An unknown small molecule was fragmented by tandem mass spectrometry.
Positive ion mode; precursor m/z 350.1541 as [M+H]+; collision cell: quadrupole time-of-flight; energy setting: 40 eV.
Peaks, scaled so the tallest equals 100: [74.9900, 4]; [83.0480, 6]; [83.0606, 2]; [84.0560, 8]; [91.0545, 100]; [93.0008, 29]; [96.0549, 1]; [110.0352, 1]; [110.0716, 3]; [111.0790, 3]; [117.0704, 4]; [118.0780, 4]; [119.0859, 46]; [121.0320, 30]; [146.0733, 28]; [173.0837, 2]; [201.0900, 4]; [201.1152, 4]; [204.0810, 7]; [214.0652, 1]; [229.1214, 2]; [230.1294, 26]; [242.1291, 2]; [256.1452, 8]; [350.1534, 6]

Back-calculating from [M+H]+, 350.1541 - 1.0073 yields a neutral mass of 349.1468 Da.
A 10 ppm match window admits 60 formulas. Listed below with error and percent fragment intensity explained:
C12H18F3N7O2 -1.7 ppm, 99%
C17H23N3O3S +2.3 ppm, 97%
C12H24ClN7OS +4.8 ppm, 100%
C18H16FN7 +4.9 ppm, 99%
C11H24N7O2PS +5.3 ppm, 100%
Tied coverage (C17H23N3O3S / C12H24ClN7OS). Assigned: C17H23N3O3S | +2.3 ppm | RDBE 8
Assign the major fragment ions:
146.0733 C5H12N3S+, loss of C12H12O3
121.0320 C4H9O2S+, loss of C13H15N3O
119.0859 C9H11+, loss of C8H13N3O3S
93.0008 C2H5O2S+, loss of C15H19N3O
91.0545 C7H7+, loss of C10H17N3O3S; benzyl/tropylium
Matched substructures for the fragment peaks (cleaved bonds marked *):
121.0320 *CCS(=O)(=O)CC
119.0859 *C(CC)c1ccccc1
93.0008 *S(=O)(=O)CC
91.0545 *C(*)c1ccccc1
Assigned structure CCC(C(=O)Nc1cnn(CCS(=O)(=O)CC)c1)c1ccccc1; molecular formula C17H23N3O3S.
